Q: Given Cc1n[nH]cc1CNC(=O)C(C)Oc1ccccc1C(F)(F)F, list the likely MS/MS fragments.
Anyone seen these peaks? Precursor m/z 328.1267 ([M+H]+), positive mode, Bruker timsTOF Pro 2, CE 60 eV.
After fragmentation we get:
Intermediate [5-30%]: 83.0606 [C4H7N2+], 96.0558 [C4H6N3+], 109.0766, 143.0312, 146.0605 [C9H8NO+]. Dominant [above 30% of base peak]: 93.0451 [C5H5N2+], 95.0605 [C5H7N2+], 110.0716 [C5H8N3+].
Ion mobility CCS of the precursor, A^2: 175.9
